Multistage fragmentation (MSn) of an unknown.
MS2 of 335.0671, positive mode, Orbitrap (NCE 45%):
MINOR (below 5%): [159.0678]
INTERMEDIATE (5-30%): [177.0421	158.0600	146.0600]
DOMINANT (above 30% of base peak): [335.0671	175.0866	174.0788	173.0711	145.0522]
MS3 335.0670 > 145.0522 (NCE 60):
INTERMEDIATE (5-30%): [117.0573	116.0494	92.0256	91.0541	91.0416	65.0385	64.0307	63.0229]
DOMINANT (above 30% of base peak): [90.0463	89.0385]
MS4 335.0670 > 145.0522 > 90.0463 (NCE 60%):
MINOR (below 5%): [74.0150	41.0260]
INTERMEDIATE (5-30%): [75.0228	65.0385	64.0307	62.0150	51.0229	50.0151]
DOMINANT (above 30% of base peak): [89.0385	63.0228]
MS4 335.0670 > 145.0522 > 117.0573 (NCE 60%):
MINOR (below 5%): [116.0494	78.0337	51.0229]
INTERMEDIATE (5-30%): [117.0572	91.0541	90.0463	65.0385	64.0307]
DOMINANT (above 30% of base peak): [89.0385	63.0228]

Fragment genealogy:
C13H14F3N2O3S+ -(C4H7F3NO2S)-> C9H7NO+ -(C2HNO)-> C7H6+
C13H14F3N2O3S+ -(C4H7F3NO2S)-> C9H7NO+ -(CO)-> C8H7N+
Q: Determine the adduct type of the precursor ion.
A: [M+H]+
Q: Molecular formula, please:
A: C13H13F3N2O3S
Q: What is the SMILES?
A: O=S(=O)(CCC(F)(F)F)NCc1cncc(-c2ccco2)c1
